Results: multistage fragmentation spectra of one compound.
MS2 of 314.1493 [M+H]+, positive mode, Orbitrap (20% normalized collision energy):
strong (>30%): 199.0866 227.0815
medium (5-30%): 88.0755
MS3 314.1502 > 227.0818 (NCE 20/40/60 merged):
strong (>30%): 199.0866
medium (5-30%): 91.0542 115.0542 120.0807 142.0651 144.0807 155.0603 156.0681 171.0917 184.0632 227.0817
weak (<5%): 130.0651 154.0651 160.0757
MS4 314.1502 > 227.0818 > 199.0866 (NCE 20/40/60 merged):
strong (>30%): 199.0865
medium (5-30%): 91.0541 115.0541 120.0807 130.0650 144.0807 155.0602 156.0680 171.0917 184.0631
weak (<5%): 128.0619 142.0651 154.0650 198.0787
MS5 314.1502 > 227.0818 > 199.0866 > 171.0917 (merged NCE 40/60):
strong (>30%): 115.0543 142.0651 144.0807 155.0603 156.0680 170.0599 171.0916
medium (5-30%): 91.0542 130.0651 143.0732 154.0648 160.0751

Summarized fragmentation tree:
C17H20N3O3+ -(C4H9NO)-> C13H11N2O2+ -(CO)-> C12H11N2O+ -(CO)-> C11H11N2+
- Molecular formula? C17H19N3O3
- Structure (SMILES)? c1cc(=O)n(CC(=O)N2CCOCC2)nc1-c1ccccc1C
